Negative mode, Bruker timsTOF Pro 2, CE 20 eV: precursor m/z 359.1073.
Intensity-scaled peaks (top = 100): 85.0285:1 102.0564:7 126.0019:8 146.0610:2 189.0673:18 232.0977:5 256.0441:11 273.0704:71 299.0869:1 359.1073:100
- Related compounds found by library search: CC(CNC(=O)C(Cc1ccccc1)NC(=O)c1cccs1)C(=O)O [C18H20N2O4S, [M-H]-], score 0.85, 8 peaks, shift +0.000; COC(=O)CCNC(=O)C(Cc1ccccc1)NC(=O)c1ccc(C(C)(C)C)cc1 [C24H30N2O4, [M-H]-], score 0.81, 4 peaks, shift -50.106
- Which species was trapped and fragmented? [M-H]-
- What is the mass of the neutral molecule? 360.1144
- Which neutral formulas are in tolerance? C18H20N2O4S (+0.6 ppm), C18H17F5O2 (-0.8 ppm), C19H21O5P (+5.3 ppm), C10H18F6N2O5 (+7.2 ppm); 105 CHNOPSFCl formulas within 10 ppm
- Which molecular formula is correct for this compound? C18H20N2O4S
- Peak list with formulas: 273.0704 C14H13N2O2S-, 256.0441 C14H10NO2S-, 189.0673 C10H9N2O2-, 126.0019 C5H4NOS-, 102.0564 C4H8NO2-
- Identify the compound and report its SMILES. CC(CC(=O)O)NC(=O)C(Cc1ccccc1)NC(=O)c1cccs1
